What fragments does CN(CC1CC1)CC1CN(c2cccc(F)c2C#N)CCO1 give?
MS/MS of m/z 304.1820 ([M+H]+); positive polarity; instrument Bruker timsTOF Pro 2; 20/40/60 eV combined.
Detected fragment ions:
abundant (over 30%): 304.1826. less abundant (5 to 30%): 148.0560, 149.0524, 162.0719, 163.0695, 174.0708, 250.1354. low abundance (up to 5%): 98.0966, 109.0452, 115.0545, 135.0537, 147.0367, 175.0688, 177.0825, 193.0778.
Ion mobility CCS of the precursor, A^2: 168.6
